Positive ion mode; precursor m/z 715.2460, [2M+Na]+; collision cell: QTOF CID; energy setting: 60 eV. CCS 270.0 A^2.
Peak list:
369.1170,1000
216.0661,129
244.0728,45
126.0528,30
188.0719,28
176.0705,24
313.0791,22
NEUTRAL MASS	346.1277
FORMULA	C16H18N4O5
FRAGMENTS	369.1170 C16H18N4NaO5+, 126.0528 C4H9NNaO2+
RDBE	10
SMILES	Cc1c(C(=O)OCC(=O)N(C)C)nnn1-c1ccc2c(c1)OCCO2
NAME	(dimethylcarbamoyl)methyl 1-(2,3-dihydro-1,4-benzodioxin-6-yl)-5-methyl-1H-1,2,3-triazole-4-carboxylate
